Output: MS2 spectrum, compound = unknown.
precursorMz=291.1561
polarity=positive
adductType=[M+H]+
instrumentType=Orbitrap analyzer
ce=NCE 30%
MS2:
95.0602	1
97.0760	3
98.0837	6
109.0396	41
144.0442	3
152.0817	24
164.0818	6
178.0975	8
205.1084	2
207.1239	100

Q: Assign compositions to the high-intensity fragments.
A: 207.1239 C10H15N4O+, 178.0975 C9H12N3O+, 164.0818 C8H10N3O+, 152.0817 C7H10N3O+, 109.0396 C5H5N2O+
Q: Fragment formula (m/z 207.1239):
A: C10H15N4O+
Q: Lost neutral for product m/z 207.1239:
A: C3H4N2O
Q: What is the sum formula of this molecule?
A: C13H18N6O2
Q: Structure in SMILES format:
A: Cc1nc(CN2CCN(C(=O)c3ccnn3C)CC2)no1
